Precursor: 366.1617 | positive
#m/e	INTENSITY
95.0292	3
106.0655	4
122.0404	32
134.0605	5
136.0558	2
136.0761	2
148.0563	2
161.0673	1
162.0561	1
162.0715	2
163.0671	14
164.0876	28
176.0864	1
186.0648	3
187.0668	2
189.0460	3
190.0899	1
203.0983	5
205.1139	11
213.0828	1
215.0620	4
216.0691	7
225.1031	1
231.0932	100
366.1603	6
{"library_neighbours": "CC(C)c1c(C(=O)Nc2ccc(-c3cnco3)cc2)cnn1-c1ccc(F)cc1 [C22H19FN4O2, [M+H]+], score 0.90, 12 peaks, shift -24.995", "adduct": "[M+H]+", "formula": "C21H20FN3O2", "fragments": "231.0932 C13H12FN2O+; 216.0691 C12H9FN2O+; 215.0620 C12H8FN2O+; 205.1139 C12H14FN2+; 203.0983 C12H12FN2+; 163.0671 C9H8FN2+; 134.0605 C8H8NO+; 106.0655 C7H8N+", "rdbe": "13", "smiles": "CC(C)c1c(C(=O)Nc2ccc3c(c2)COC3)cnn1-c1ccc(F)cc1", "instrument": "Bruker timsTOF Pro 2", "collision_energy": "40 eV", "ccs": "194.5"}
